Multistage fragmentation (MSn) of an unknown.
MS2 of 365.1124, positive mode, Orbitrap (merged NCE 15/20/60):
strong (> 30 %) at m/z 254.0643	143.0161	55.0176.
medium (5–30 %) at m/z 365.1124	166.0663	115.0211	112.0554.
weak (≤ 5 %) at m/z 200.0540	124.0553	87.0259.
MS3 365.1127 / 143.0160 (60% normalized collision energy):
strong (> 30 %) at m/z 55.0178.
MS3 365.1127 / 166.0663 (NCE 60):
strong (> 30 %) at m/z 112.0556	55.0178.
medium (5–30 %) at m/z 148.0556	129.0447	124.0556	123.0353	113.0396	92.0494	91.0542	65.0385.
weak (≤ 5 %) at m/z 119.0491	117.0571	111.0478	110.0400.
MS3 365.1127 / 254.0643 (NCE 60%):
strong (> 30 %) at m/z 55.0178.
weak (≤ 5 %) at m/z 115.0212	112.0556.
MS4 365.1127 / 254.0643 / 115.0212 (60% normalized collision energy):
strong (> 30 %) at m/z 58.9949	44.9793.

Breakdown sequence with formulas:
C18H19F2N2O2S+, minus C12H12F2N2 gives C6H7O2S+
C18H19F2N2O2S+, minus C9H10FNOS gives C9H9FNO+
C18H19F2N2O2S+, minus C6H6FN gives C12H13FNO2S+, minus C7H6FNO gives C5H7OS+
1. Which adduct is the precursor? [M+H]+
2. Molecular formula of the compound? C18H18F2N2O2S
3. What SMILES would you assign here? O=C(CCSCCC(=O)Nc1cccc(F)c1)Nc1cccc(F)c1
